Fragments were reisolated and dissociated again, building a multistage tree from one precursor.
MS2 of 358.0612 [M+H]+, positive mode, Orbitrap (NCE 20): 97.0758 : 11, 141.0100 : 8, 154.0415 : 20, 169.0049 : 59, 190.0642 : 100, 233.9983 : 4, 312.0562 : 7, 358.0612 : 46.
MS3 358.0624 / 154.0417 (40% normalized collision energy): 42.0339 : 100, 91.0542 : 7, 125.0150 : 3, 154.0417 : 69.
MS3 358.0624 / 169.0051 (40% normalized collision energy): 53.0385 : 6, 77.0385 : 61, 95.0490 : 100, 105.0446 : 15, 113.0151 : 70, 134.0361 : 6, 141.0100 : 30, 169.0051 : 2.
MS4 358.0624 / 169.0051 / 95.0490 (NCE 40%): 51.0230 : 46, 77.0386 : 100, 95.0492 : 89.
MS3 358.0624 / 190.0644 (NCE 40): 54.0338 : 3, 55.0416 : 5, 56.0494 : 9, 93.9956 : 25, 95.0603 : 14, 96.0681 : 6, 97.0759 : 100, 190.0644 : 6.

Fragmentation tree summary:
C14H17ClN3O4S+, minus C6H8N2O4S gives C8H9ClN+
C14H17ClN3O4S+, minus C6H11N3O2S gives C8H6ClO2+
C14H17ClN3O4S+, minus C8H5ClO2 gives C6H12N3O2S+
1. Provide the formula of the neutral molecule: C14H16ClN3O4S
2. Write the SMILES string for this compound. Cc1cnn(C)c1S(=O)(=O)N(C)C(C(=O)O)c1ccccc1Cl
